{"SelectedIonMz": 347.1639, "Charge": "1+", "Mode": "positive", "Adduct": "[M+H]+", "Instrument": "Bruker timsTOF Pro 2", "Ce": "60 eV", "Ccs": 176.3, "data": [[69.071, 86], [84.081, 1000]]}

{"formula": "C15H26N2O5S", "diagnostic_ions": "84.081 = tetrahydropyridinium (piperidine type)", "groups": "carboxylic acid; amide; sulfonamide; piperidine", "smiles": "CN(CCC(=O)O)S(=O)(=O)C1CCCN(C(=O)C2CCCC2)C1", "name": "3-(N-methyl-1-cyclopentanecarbonylpiperidine-3-sulfonamido)propanoic acid"}
